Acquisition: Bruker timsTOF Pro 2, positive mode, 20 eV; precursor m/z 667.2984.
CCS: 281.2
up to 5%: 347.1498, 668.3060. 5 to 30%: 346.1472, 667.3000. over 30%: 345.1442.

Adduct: [2M+Na]+
Neutral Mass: 322.1542
Formula: C17H18N6O
Fragments: 345.1442 C17H18N6NaO+
